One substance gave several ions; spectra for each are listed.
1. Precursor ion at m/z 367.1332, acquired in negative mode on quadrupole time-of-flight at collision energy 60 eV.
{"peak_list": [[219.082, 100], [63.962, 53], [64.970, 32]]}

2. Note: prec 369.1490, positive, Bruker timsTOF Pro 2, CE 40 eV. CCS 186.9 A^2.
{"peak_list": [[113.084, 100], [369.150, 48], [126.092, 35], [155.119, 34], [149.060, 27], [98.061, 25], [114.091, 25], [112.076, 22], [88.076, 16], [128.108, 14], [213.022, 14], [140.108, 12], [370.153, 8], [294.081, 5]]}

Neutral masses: 368.1405 from 367.1332 as [M-H]-; 368.1417 from 369.1490 as [M+H]+.
Which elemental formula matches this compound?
C17H24N2O5S
Key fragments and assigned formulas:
from the [M+H]+ precursor, 155.119 C8H15N2O+; 149.060 C9H9O2+; 126.092 C7H12NO+; 113.084 C6H11NO+; 98.061 C5H8NO+
Compound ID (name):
2,3-dimethyl-5-({4-methyl-octahydro-2H-pyrido[4,3-b][1,4]oxazin-6-yl}sulfonyl)benzoic acid
Molecular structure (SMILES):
Cc1cc(S(=O)(=O)N2CCC3OCCN(C)C3C2)cc(C(=O)O)c1C
